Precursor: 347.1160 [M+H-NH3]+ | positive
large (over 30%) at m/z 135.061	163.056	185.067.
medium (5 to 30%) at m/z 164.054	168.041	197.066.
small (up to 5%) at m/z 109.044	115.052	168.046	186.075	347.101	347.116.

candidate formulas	C10H24Cl2FN7O2 (0.0 ppm), C16H18FN5O4 (+2.7 ppm), C17H27Cl2NO3 (-4.2 ppm), C12H27Cl2N3O5 (+6.9 ppm), C13H28ClF2N3S2 (-7.9 ppm); 86 CHNOPSFCl formulas within 10 ppm
formula	C16H18FN5O4
precursor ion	C16H16FN4O4+
fragments	185.067 C6H9N4O3+; 163.056 C10H8FO+; 135.061 C9H8F+
smiles	CCc1[nH]nc(C(=O)NCC(Cc2ccc(F)cc2)C(N)=O)c1[N+](=O)[O-]
instrument	Bruker timsTOF Pro 2
collision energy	20 eV
ccs	169.0
